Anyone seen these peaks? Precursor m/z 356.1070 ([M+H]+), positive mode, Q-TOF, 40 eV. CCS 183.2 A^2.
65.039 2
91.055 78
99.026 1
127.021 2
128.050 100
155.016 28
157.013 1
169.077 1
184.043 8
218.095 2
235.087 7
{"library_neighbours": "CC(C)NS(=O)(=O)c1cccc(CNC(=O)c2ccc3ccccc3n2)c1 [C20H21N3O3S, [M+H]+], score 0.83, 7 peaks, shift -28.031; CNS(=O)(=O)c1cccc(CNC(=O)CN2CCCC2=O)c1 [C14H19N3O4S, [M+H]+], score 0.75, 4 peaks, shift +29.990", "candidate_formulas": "C18H17N3O3S (+1.9 ppm), C13H12F3N7O2 (-2.1 ppm), C15H21N3O3S2 (-7.6 ppm), C9H16F2N7O4P (+7.8 ppm); 95 CHNOPSFCl formulas within 10 ppm", "formula": "C18H17N3O3S", "fragments": "184.043 C8H10NO2S+; 155.016 C7H7O2S+; 128.050 C9H6N+; 91.055 C7H7+", "diagnostic_ions": "91.055 = benzyl/tropylium", "groups": "amide, sulfonamide, benzene ring, pyridine", "smiles": "CNS(=O)(=O)c1cccc(CNC(=O)c2ccc3ccccc3n2)c1"}
